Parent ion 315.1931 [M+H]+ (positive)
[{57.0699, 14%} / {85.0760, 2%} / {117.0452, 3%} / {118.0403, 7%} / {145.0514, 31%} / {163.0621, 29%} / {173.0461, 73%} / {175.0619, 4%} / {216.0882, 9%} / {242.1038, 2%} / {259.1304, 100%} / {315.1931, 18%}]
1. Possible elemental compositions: C16H22N6O (+1.0 ppm), C12H27FN2O6 (+1.6 ppm), C15H27ClN4O (-4.8 ppm); 10 CHNOPSFCl formulas within 5 ppm
2. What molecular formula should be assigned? C16H22N6O
3. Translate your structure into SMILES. CC(C)(C)N1CCN(C(=O)c2ccc(-c3nc[nH]n3)nc2)CC1
4. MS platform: Orbitrap ID-X
5. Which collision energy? stepped or merged NCE 20/30/60
